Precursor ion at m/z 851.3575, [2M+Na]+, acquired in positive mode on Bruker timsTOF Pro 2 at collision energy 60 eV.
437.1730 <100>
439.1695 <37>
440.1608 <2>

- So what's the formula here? C22H27ClN4O2
- Number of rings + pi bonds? 11
